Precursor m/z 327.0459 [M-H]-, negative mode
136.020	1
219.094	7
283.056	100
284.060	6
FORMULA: C13H13FN2O5S
FRAGMENTS: 283.056 C12H12FN2O3S-
SMILES: C1CN(S(=O)(=O)c2ccc(C#N)c(F)c2)C(CC(=O)O)CO1
INSTRUMENT: Bruker timsTOF Pro 2
COLLISION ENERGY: 20 eV
CCS: 165.3
